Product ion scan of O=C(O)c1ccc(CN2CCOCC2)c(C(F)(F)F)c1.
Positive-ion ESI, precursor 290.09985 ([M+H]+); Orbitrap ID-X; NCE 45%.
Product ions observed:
MAJOR, 30-100%: [203.03142 [C9H6F3O2+]]
MODERATE, 5-30%: [86.05994 [C4H8NO+], 175.03665 [C8H6F3O+], 185.04094 [C9H7F2O2+], 290.10010 [C13H15F3NO3+]]
MINOR, 0-5%: [58.06512 [C3H8N+], 180.04559 [C9H7FNO2+], 181.02963, 226.06741 [C11H10F2NO2+], 270.09369 [C13H14F2NO3+]]
